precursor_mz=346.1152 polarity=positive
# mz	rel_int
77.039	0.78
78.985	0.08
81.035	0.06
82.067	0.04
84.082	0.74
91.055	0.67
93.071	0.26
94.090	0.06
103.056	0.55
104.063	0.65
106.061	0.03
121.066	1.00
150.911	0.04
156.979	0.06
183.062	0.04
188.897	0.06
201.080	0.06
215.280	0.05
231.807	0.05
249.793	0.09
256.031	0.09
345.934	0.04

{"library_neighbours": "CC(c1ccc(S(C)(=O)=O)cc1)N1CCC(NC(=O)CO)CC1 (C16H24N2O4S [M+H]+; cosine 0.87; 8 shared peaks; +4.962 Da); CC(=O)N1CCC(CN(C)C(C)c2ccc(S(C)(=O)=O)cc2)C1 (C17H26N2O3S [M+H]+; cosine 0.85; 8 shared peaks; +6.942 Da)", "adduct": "[M+H]+", "neutral_mass": "345.1069", "formula": "C15H23NO4S2", "diagnostic_ions": "77.039 = phenyl", "groups": "sulfone, tertiary amine, benzene ring, piperidine", "smiles": "CC(c1ccc(S(C)(=O)=O)cc1)N1CCCC(S(C)(=O)=O)C1", "instrument": "Bruker timsTOF Pro 2", "collision_energy": "60 eV", "ccs": "199.3"}
